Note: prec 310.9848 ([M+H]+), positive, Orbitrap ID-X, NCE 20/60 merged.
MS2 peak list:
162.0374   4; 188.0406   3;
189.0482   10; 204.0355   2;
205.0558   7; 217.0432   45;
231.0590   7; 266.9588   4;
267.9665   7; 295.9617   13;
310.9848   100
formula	C12H11BrN2OS
smiles	COc1ccc(C2=CSC3=NCCN23)cc1Br
